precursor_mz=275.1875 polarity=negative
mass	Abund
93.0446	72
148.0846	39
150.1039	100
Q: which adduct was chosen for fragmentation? [M-H]-. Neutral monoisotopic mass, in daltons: 276.1950. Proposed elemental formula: C15H24N4O. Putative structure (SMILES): O=C(NC1CCCCC1)N1CCCCC1c1ncc[nH]1. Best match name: N-cyclohexyl-2-(1H-imidazol-2-yl)piperidine-1-carboxamide. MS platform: Bruker timsTOF Pro 2. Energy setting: 60 eV. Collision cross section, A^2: 191.2.
